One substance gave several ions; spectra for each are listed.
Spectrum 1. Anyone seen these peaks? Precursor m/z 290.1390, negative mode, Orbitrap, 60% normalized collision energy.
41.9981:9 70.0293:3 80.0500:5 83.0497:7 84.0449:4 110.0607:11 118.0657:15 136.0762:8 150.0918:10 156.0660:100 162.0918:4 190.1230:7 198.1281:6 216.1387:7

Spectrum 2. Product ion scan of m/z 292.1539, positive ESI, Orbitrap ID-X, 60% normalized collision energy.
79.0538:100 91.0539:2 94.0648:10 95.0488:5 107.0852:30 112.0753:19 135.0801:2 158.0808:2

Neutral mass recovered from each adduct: 291.1463 from 290.1390 as [M-H]-; 291.1466 from 292.1539 as [M+H]+.
So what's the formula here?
C16H21NO4
Which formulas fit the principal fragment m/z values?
from the [M-H]- precursor, 156.0660 C7H10NO3-, 150.0918 C9H12NO-, 118.0657 C8H8N-, 110.0607 C6H8NO-, 41.9981 CNO-
Propose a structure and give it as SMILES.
C1CC2C(CC(C(=O)O)N2C(=O)C2CC3C=CC2CC3)O1
